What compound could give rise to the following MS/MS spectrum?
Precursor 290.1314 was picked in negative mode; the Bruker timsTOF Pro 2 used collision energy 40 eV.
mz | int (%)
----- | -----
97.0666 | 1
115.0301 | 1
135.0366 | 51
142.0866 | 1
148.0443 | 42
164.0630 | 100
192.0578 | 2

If [M-H]- is correct, the neutral compound is 290.1314 + 1.0073 = 291.1387 Da.
18 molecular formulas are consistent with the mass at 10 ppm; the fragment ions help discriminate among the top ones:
C16H22NO2P -0.5 ppm, 100%
C15H18FN3O2 +1.3 ppm, 100%
C8H15F2N9O +6.6 ppm, 99%
On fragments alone C15H18FN3O2 and C16H22NO2P are a draw. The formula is C15H18FN3O2 (+1.3 ppm, RDBE 8).
Given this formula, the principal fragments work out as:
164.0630 C8H7FN3-, loss of C7H10O2
148.0443 C8H5FN2-, loss of C7H12NO2
135.0366 C7H4FN2-, loss of C8H13NO2
Substructures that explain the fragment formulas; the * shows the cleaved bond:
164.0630 *NCc1nc2cc(F)ccc2[nH]1
148.0443 *Cc1nc2cc(F)ccc2[nH]1
135.0366 *c1nc2cc(F)ccc2[nH]1
Compound: OC(C)(C(=O)NCc1nc2cc(F)ccc2[nH]1)C1CCC1; Formula: C15H18FN3O2
